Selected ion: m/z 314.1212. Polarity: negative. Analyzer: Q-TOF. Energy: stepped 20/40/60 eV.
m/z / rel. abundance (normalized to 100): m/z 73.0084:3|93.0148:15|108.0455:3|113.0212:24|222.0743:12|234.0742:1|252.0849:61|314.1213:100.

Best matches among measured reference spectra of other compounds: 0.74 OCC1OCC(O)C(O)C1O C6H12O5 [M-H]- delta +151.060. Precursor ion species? [M-H]-. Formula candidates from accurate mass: C15H19F2NO4 (+0.8 ppm), C11H24ClFN3O2P (+1.9 ppm), C11H21N7S2 (-4.8 ppm); 40 CHNOPSFCl formulas within 10 ppm. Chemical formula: C15H19F2NO4. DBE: 6. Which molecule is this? 3,5-difluoro-N-{[4-(2-hydroxyethoxy)oxan-4-yl]methyl}benzamide. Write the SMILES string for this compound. O=C(NCC1(OCCO)CCOCC1)c1cc(F)cc(F)c1.
